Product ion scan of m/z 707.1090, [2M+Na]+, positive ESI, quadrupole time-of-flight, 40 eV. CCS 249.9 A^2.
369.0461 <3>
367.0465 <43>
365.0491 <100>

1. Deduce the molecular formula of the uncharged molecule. C18H15ClN2OS
